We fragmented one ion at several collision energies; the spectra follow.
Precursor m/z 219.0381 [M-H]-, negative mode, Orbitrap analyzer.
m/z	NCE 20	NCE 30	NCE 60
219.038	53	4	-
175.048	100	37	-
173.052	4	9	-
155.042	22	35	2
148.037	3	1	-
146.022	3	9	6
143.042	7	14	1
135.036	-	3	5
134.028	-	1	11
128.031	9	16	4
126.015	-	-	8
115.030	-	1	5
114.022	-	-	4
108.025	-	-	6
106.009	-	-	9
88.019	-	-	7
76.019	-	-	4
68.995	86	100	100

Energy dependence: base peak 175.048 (C7H6F3N2-) at low CE -> 68.995 (CF3-) at high CE.
FORMULA	C8H7F3N2O2
SMILES	O=C(O)CNc1ccc(C(F)(F)F)cn1
